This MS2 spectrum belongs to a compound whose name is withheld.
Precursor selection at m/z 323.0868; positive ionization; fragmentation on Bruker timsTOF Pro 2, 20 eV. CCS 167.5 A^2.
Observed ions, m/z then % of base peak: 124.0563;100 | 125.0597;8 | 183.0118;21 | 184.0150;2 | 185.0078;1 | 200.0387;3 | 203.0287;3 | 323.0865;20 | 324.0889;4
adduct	[M+H]+
formula	C15H15FN2O3S
smiles	CC(NS(=O)(=O)c1cccc2c1OCC2)c1ncccc1F
